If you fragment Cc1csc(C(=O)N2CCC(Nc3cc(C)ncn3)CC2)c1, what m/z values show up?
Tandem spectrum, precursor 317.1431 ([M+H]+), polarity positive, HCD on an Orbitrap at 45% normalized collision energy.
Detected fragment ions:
strong (>30%): 125.0053
medium (5-30%): 110.0711 208.0791
weak (<5%): 122.0711 317.1430
